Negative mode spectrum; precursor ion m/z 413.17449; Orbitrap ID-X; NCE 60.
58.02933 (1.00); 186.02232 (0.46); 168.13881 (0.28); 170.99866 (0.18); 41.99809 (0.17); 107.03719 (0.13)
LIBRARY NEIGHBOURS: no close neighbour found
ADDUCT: [M+HCOO]-
FORMULA: C18H28N2O4S
DIAGNOSTIC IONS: 41.99809 = cyanate
SMILES: COc1ccc(S(=O)(=O)NCCC(=O)NC2CCCCCCC2)cc1
